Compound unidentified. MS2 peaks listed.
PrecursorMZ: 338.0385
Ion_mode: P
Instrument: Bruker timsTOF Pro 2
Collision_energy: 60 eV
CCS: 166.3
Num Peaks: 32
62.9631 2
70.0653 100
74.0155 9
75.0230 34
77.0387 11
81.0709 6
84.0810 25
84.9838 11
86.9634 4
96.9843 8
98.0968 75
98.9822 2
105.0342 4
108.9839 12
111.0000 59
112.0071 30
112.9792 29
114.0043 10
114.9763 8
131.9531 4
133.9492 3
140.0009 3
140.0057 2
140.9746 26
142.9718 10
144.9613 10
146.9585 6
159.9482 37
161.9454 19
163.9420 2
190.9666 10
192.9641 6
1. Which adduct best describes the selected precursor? [M+H]+
2. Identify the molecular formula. C13H17Cl2NO3S
3. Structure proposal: C1CCCCCN1S(=O)(=O)c1ccc(Cl)c(Cl)c1OC
